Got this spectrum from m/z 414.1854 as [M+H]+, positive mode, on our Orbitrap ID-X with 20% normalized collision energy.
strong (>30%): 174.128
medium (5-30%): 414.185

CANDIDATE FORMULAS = C22H25ClFN5 (-0.3 ppm), C19H28FN3O4S (-0.8 ppm), C22H27N3O3S (+2.0 ppm), C15H21F6N7 (+4.5 ppm); 59 CHNOPSFCl formulas within 5 ppm
FORMULA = C22H27N3O3S
FRAGMENTS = 174.128 C12H16N+
GROUPS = amide; aniline nitrogen; sulfonamide; benzene ring
SMILES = Cc1cc(C)c2c(c1)N(CC(=O)N1c3ccc(S(N)(=O)=O)cc3CC1C)CCC2
